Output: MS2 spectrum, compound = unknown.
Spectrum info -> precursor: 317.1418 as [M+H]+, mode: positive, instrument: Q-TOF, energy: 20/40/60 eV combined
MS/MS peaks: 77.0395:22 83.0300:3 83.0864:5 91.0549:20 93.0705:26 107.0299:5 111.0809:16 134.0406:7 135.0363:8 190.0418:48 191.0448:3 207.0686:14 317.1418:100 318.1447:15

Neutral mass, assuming [M+H]+: 317.1418 - 1.0073 = 316.1345 Da.
With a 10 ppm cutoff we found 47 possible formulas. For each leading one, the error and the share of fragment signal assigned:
C18H21ClN2O +0.9 ppm, 79%
C17H21N2O2P +1.5 ppm, 83%
C16H17FN4O2 +3.1 ppm, 90%
C19H16N4O +6.7 ppm, 79%
The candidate C16H17FN4O2 wins on explained fragment intensity; error +3.1 ppm, RDBE 10.
Formulas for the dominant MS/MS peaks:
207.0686 C9H8FN4O+, loss of C7H10O
190.0418 C9H5FN3O+, loss of C7H13NO
111.0809 C7H11O+, loss of C9H7FN4O
83.0864 C6H11+, loss of C10H7FN4O2
Substructures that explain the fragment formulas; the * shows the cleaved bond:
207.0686 *NC(=O)c1cnn(-c2ccc(F)cc2)n1
190.0418 *C(=O)c1cnn(-c2ccc(F)cc2)n1
111.0809 *C12CCCC1OCC2
Structure: O=C(NC12CCCC1OCC2)c1cnn(-c2ccc(F)cc2)n1 (C16H17FN4O2).
